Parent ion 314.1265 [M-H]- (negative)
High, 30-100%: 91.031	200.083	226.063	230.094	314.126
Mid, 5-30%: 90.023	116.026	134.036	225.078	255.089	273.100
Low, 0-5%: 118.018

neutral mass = 315.1331
formula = C15H17N5O3
fragments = 273.100 C13H13N4O3-, 230.094 C12H12N3O2-, 226.063 C12H8N3O2-, 200.083 C11H10N3O-, 91.031 C5H3N2-
smiles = Cc1noc(C(NC(=O)c2cc(C#N)c[nH]2)C2CCOCC2)n1
name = 4-cyano-N-[(3-methyl-1,2,4-oxadiazol-5-yl)(oxan-4-yl)methyl]-1H-pyrrole-2-carboxamide
instrument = Bruker timsTOF Pro 2
collision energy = stepped 20/40/60 eV
ccs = 182.1
